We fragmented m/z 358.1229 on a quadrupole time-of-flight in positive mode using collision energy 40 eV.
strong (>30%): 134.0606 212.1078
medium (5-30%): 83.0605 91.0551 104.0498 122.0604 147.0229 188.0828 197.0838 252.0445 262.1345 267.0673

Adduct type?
[M+H]+
Formula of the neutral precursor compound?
C18H19N3O3S
Deduced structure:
C(c1ccccc1)N(c1ccc(OC)cc1)S(=O)(=O)c1cnn(C)c1
Structure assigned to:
N-benzyl-N-(4-methoxyphenyl)-1-methyl-1H-pyrazole-4-sulfonamide
